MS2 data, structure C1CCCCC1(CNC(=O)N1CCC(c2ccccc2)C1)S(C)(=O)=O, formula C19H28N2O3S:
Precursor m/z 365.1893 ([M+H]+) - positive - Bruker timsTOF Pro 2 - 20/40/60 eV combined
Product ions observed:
91.0550; 40 = C7H7+ | 95.0863; 4 = C7H11+ | 103.0552; 2 = C8H7+ | 105.0343; 8 | 115.0551; 3 = C9H7+ | 116.0629; 7 = C9H8+ | 129.0708; 9 = C10H9+ | 131.0866; 100 = C10H11+ | 146.0974; 6 = C10H12N+ | 148.1129; 11 = C10H14N+ | 174.0923; 27 = C11H12NO+ | 285.1968; 47 = C18H25N2O+ | 365.1900; 55 = C19H29N2O3S+
